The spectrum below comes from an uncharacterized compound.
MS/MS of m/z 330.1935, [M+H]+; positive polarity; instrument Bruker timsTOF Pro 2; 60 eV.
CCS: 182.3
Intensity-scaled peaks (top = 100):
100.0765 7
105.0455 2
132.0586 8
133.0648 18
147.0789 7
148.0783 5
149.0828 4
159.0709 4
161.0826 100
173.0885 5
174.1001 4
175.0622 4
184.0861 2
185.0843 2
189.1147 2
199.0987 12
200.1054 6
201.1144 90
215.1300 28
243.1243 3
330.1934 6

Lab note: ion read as [M+H]+, so M = 330.1935 - 1.0073 = 329.1862 Da.
25 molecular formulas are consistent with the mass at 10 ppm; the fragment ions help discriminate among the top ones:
C15H28N3O3P -1.8 ppm, 95%
C17H23N5O2 +3.2 ppm, 98%
C9H27N7O4S +5.2 ppm, 86%
C14H29F2NO3S +7.9 ppm, 85%
Fragment-based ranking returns C17H23N5O2; error = +3.2 ppm, RDBE = 9.
The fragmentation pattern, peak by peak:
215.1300 C12H15N4+, loss of C5H9NO2
201.1144 C11H13N4+, loss of C6H11NO2
199.0987 C11H11N4+, loss of C6H13NO2
161.0826 C8H9N4+, loss of C9H15NO2
149.0828 C7H9N4+, loss of C10H15NO2
148.0783 C9H10NO+, loss of C8H14N4O
133.0648 C9H9O+, loss of C8H15N5O
132.0586 C7H6N3+, loss of C10H18N2O2
100.0765 C5H10NO+, loss of C12H14N4O; methylene-morpholinium
Structural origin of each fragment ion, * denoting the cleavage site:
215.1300 *C1CN(c2ccnc3c2cnn3C)CC1C
149.0828 *N(*)c1ccnc2c1cnn2C
132.0586 *c1ccnc2c1cnn2C
Which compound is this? 4-[(3S,4S)-4-methyl-1-{1-methyl-1H-pyrazolo[3,4-b]pyridin-4-yl}pyrrolidine-3-carbonyl]morpholine, C17H23N5O2, SMILES CC1CN(c2ccnc3c2cnn3C)CC1C(=O)N1CCOCC1.
